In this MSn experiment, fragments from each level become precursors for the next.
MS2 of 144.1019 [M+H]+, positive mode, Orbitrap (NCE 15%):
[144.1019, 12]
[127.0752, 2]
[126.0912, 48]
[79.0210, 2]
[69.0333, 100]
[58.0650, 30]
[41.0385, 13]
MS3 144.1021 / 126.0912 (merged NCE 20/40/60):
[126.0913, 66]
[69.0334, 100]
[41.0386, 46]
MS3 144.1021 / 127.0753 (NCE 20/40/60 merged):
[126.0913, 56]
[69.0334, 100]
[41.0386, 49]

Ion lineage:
C7H14NO2+, minus H2O gives C7H12NO+
C7H14NO2+, minus H3N gives C7H11O2+
1. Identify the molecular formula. C7H13NO2
2. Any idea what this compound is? N-(2-Hydroxypropyl)methacrylamide
3. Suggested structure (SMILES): O=C(NCC(C)O)C(=C)C
